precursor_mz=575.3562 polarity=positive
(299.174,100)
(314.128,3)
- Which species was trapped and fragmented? [2M+Na]+
- Molecular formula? C16H24N2O2
- Give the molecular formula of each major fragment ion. 299.174 C16H24N2NaO2+
- MS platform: Bruker timsTOF Pro 2
- CE: stepped 20/40/60 eV
- Collision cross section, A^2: 240.6
